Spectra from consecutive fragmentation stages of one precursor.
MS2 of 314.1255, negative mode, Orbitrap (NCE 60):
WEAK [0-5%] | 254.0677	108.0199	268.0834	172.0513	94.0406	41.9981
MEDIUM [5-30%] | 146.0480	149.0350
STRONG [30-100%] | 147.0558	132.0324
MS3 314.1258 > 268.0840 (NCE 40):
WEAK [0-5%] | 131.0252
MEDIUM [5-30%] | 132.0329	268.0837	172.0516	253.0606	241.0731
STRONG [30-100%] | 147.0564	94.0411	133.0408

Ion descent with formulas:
C15H16N5O3- -(C2H6O)-> C13H10N5O2-
adduct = [M-H]-
formula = C15H17N5O3
smiles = COCCn1ccc(NC(=O)c2ccc3c(c2)[nH]c(=O)n3C)n1
